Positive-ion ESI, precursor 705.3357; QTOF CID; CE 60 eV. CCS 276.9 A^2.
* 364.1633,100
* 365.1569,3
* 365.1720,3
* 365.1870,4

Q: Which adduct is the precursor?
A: [2M+Na]+
Q: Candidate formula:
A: C19H23N3O3
